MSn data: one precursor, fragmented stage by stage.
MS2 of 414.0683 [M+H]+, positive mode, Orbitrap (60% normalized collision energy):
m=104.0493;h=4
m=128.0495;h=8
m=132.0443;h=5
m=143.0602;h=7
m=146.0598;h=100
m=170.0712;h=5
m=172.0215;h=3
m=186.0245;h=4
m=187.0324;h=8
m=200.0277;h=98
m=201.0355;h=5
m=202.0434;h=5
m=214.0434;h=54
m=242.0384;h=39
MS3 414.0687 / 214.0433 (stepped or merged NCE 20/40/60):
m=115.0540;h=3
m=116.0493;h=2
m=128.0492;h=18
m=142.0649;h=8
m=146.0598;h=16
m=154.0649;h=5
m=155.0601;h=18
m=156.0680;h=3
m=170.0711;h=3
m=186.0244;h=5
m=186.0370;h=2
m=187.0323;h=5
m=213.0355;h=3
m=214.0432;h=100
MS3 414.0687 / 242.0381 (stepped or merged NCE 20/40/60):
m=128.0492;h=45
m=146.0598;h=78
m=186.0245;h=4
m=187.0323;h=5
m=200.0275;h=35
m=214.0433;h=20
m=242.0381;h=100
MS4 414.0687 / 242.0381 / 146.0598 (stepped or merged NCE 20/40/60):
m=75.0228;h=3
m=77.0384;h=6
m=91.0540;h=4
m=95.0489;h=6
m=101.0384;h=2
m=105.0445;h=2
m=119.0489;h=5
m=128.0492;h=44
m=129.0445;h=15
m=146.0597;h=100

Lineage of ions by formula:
C18H16N5O3S2+, minus C7H8N2O3S gives C11H8N3S+
C18H16N5O3S2+, minus C6H8N2O2S gives C12H8N3OS+
FORMULA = C18H15N5O3S2
SMILES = NS(=O)(=O)c1ccc(NC(=O)CSc2nnc3ccc4ccccc4n23)cc1
